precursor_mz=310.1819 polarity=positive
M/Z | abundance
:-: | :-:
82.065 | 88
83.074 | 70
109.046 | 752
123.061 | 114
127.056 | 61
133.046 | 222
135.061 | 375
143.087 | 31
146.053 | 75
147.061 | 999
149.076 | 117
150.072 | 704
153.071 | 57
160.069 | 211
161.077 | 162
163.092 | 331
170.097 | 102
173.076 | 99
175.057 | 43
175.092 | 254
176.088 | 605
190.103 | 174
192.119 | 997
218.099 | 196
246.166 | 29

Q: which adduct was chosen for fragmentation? [M+H]+. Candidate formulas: C17H24FNO3 (+1.9 ppm), C9H23N7O5 (-4.7 ppm), C12H25ClFN5O (+4.7 ppm), C15H24ClN5 (+8.4 ppm); 20 CHNOPSFCl formulas within 10 ppm. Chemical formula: C17H24FNO3. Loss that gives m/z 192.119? C5H10O3. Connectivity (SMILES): CC(C)C(O)C(=O)N1CCC(O)(Cc2ccccc2F)CC1. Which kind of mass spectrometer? Bruker timsTOF Pro 2. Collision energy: 40 eV. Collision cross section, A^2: 173.4.
